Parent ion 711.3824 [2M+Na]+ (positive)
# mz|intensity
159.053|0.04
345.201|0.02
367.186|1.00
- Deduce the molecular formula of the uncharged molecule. C17H24N6O2
- Peak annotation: 367.186 C17H24N6NaO2+; 159.053 C7H8N2NaO+
- Output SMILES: CCCc1cc(C(=O)N2CCOC(c3ccnc(N(C)C)n3)C2)[nH]n1
- Instrument: Bruker timsTOF Pro 2
- Collision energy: 60 eV
- CCS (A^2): 255.6
